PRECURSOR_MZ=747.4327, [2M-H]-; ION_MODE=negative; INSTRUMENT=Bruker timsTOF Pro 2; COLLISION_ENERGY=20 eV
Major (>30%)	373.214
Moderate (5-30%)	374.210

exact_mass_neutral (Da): 374.2206
Write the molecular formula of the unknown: C21H30N2O4
What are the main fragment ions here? 373.214 C21H29N2O4-
